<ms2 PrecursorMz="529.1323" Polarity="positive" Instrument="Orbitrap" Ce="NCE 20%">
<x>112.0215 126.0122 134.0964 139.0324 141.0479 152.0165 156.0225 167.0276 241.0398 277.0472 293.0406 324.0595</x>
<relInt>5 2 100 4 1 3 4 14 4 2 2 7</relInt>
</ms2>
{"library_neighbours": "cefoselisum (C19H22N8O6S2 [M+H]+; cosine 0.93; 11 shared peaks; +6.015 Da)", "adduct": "[M]+", "formula": "C23H25N6O5S2+", "precursor_ion": "C23H25N6O5S2+", "groups": "carboxylic acid; amide; lactam; thioether; pyridine; thiazole", "smiles": "CON=C(C(=O)NC1C(=O)N2C(C(=O)O)=C(C[n+]3cccc4c3CCCC4)CSC12)c1csc(N)n1", "name": "Cefquinome"}
